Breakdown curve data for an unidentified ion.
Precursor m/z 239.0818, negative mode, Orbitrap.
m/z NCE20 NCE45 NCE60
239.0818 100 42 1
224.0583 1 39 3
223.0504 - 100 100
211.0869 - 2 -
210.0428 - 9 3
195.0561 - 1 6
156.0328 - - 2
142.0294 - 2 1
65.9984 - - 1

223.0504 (C13H7N2O2-) becomes the base peak at high energy, while 239.0818 (C14H11N2O2-) holds that role at low energy.
Ionized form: [M-H]-. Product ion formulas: 224.0583 C13H8N2O2-, 223.0504 C13H7N2O2-. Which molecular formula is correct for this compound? C14H12N2O2. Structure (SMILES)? c12ccccc1-c1nc(C(C)C)[nH]c1C(=O)C2=O.
